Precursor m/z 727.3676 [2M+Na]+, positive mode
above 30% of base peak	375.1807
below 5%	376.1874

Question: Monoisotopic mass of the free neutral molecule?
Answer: 352.1899
Question: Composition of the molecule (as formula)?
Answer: C20H24N4O2
Question: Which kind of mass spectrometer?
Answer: Bruker timsTOF Pro 2
Question: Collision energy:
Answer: 60 eV
Question: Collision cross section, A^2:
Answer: 262.5
